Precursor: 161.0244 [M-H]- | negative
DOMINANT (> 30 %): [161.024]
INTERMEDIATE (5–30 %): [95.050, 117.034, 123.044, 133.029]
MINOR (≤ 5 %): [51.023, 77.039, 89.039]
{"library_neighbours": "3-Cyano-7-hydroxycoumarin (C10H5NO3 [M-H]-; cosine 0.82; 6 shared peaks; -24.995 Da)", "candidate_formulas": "C9H6O3 (-0.1 ppm), C7H8F2S (+1.2 ppm)", "formula": "C9H6O3", "fragments": "133.029 C8H5O2-; 117.034 C8H5O-", "class": "Coumarins and derivatives", "name": "6-Hydroxycoumarin", "smiles": "c1cc(O)cc2ccc(=O)oc12", "instrument": "Orbitrap ID-X", "collision_energy": "stepped or merged NCE 20/45/60"}
